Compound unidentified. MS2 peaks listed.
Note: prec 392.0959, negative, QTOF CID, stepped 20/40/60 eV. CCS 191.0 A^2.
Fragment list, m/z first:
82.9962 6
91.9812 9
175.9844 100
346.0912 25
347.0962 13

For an [M+HCOO]- ion, the uncharged species has mass 392.0959 - 44.9982 = 347.0977 Da.
Formula: C13H21N3O4S2, +1.0 ppm, RDBE 5 (one of 85 candidates at 10 ppm).
Identify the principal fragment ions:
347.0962 C13H21N3O4S2-, loss of CHO2
346.0912 C13H20N3O4S2-, loss of formic acid from the adduct (CH2O2)
175.9844 C5H6NO2S2-, loss of C9H16N2O4
91.9812 CH2NO2S-, loss of C13H20N2O4S
82.9962 C4H3S-, loss of C10H19N3O6S
Substructure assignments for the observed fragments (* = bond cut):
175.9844 *c1cc(S(=O)(=O)NC)cs1
91.9812 *S(=O)(=O)NC
82.9962 *c1csc(*)c1
Identified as N-[1-(2-methoxyethyl)pyrrolidin-3-yl]-4-(methylsulfamoyl)thiophene-2-carboxamide (C13H21N3O4S2); SMILES: c1(C(=O)NC2CCN(CCOC)C2)cc(S(=O)(=O)NC)cs1
